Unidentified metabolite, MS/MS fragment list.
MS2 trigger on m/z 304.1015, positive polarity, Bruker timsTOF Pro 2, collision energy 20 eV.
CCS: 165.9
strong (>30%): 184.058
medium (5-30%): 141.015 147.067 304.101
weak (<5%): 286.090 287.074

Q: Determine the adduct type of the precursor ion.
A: [M+H]+
Q: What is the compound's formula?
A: C14H11F2N5O
Q: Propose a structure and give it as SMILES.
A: N#Cc1nccnc1NCCNC(=O)c1c(F)cccc1F
Q: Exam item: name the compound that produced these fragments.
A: N-{2-[(3-cyanopyrazin-2-yl)amino]ethyl}-2,6-difluorobenzamide
